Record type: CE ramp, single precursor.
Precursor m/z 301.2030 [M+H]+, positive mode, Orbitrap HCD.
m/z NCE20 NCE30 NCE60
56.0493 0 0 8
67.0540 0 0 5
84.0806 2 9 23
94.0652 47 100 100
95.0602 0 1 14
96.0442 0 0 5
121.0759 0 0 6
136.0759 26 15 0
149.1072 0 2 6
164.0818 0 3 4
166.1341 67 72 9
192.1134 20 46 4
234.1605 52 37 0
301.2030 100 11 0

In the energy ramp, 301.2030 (C17H25N4O+) starts as the base peak and 94.0652 (C6H8N+) ends as it.
{"fragments": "234.1605 C13H20N3O+; 192.1134 C10H14N3O+; 166.1341 C9H16N3+; 136.0759 C8H10NO+; 95.0602 C5H7N2+; 94.0652 C6H8N+; 84.0806 C5H10N+", "formula": "C17H24N4O", "smiles": "C1(c2ccnn2C)CCN(C(=O)CC(C)n2cccc2)CC1"}
